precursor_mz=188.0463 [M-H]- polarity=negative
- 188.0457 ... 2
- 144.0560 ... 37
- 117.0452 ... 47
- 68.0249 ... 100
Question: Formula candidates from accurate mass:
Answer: C9H7N3O2 (-1.3 ppm), C6H11ClF3N (+1.9 ppm)
Question: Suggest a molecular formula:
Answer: C9H7N3O2
Question: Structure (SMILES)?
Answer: O=C(O)c1cccc(-n2cncn2)c1
Question: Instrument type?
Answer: Orbitrap ID-X
Question: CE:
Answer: 30% (normalized)
